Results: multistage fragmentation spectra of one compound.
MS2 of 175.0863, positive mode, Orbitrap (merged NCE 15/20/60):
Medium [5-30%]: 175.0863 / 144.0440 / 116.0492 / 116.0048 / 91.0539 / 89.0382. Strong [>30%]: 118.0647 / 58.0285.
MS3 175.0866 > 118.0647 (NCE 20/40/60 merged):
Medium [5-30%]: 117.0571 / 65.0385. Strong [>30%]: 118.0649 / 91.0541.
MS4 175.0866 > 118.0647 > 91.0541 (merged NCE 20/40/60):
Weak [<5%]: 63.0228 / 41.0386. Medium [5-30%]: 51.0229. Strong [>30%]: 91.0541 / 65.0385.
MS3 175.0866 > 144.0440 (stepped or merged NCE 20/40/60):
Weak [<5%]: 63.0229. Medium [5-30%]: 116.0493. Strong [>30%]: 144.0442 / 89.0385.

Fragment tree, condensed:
C10H11N2O+ -(C2H3NO)-> C8H8N+ -(CHN)-> C7H7+
C10H11N2O+ -(CH5N)-> C9H6NO+
Adduct: [M+H]+
Formula: C10H10N2O
Class: Organoheterocyclic compounds > Indoles and derivatives
Np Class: Alkaloids / Tryptophan alkaloids / Simple indole alkaloids
Name: N-methyl-1H-indole-2-carboxamide
Smiles: CNC(=O)c1cc2ccccc2[nH]1
Reported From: Neosartorya pseudofischeri, Aspergillus fischeri
